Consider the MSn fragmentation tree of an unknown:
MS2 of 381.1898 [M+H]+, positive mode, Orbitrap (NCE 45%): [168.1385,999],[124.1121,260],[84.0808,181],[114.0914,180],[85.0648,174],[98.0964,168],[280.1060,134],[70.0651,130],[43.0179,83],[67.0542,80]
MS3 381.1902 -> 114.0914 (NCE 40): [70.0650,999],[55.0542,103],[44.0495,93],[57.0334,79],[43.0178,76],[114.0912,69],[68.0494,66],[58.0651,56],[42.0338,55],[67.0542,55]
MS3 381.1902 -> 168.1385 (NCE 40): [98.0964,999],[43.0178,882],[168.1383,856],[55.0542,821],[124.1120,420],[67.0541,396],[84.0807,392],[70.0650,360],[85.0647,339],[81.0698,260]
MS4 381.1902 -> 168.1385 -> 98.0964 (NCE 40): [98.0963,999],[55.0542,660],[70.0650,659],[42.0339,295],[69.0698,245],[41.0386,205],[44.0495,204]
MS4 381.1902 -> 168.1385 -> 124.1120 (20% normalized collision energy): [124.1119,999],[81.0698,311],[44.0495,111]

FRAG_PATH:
C19H24F3N4O+ -(C13H12F3N3)-> C6H12NO+
C19H24F3N4O+ -(C9H6F3N3)-> C10H18NO+ -(C4H6O)-> C6H12N+
C19H24F3N4O+ -(C9H6F3N3)-> C10H18NO+ -(C2H4O)-> C8H14N+
Proposed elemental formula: C19H23F3N4O. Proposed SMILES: FC(F)(F)c1nc(NC2CCN(CC3CCCO3)CC2)c2ccccc2n1.
